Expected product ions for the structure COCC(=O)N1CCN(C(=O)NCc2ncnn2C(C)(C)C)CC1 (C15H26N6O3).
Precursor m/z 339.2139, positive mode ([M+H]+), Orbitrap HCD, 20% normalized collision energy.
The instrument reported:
mz,intensity
125.046,276
159.113,999
181.108,257
283.152,432
339.214,61
